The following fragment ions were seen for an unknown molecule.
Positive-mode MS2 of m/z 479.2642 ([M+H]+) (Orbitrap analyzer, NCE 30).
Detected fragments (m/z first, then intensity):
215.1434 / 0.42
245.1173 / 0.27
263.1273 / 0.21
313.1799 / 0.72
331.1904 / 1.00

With [M+H]+ as the ion type, we get M = 479.2642 - 1.0073 = 478.2569.
Note: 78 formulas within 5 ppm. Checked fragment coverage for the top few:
C22H35ClN8O2 -0.5 ppm, 100%
C26H38O8 +0.5 ppm, 100%
C27H34N4O4 -2.3 ppm, 100%
Tied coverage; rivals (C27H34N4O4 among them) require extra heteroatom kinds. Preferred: C26H38O8, +0.5 ppm, RDBE 8.
Fragment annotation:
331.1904 C20H27O4+, loss of C6H12O4
313.1799 C20H25O3+, loss of C6H14O5
263.1273 C15H19O4+, loss of C11H20O4
245.1173 C15H17O3+, loss of C11H22O5
215.1434 C15H19O+, loss of C11H20O7
Final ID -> CC(=O)OC1C(OC(=O)C(C)C)C2(C)OC3(CCC2(C)C2CCCC4(CO4)C12C)COC(=O)C3 | C26H38O8
